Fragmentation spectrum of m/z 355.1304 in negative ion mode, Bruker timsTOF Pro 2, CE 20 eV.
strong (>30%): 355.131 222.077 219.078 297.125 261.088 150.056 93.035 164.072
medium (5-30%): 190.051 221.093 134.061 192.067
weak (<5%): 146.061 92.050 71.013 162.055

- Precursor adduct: [M-H]-
- Candidate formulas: C19H20N2O5 (+1.3 ppm), C19H23ClF2O2 (+6.2 ppm), C16H30ClFOS2 (-9.5 ppm); 83 CHNOPSFCl formulas within 10 ppm
- Write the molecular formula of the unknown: C19H20N2O5
- Sum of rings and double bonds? 11
- Inferred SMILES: O=C(COc1ccccc1)NCC(=O)Nc1ccc2c(c1)OCCCO2
- What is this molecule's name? N-{[(3,4-dihydro-2H-1,5-benzodioxepin-7-yl)carbamoyl]methyl}-2-phenoxyacetamide
